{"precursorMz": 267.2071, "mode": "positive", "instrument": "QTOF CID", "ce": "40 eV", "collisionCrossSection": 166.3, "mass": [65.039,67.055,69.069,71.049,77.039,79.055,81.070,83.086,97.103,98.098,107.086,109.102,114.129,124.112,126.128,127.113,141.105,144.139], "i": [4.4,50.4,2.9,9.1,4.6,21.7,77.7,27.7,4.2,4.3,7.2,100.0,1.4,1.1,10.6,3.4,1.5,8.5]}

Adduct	[M+H]+
Candidate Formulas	C8H26N8S (-1.1 ppm), C15H26N2O2 (+1.5 ppm), C12H27FN2O3 (-2.8 ppm), C10H27ClN6 (+4.7 ppm), C8H23FN8O (+7.3 ppm)
Formula	C15H26N2O2
Fragments	109.102 C8H13+, 83.086 C6H11+, 81.070 C6H9+, 79.055 C6H7+, 67.055 C5H7+
Smiles	N(C(=O)NCC1CCOC1C(C)C)C1CC=CCC1
